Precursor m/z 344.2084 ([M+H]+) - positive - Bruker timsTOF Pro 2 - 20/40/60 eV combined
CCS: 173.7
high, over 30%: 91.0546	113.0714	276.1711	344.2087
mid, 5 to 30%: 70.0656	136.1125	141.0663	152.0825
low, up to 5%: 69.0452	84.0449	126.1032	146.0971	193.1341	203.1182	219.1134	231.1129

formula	C18H25N5O2
name	N-benzyl-N-ethyl-2-({[1-(1H-imidazol-1-yl)propan-2-yl]carbamoyl}amino)acetamide
smiles	CCN(Cc1ccccc1)C(=O)CNC(=O)NC(C)Cn1ccnc1
